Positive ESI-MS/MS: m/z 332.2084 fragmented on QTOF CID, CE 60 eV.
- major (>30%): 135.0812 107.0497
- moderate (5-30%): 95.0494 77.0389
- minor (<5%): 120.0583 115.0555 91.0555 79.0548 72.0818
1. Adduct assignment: [M+H]+
2. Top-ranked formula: C17H25N5O2
3. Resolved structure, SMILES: CC(C)COc1ccc(C(C)(C)C(=O)N(C)Cc2nnn[nH]2)cc1
